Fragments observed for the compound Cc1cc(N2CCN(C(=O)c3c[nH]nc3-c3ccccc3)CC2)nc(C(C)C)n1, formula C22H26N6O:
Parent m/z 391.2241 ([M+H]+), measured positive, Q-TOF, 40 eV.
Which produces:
#M/Z,relative abundance
151.1233,2
152.1186,5
171.0560,58
178.1345,26
221.1769,73
240.1139,46
391.2253,100
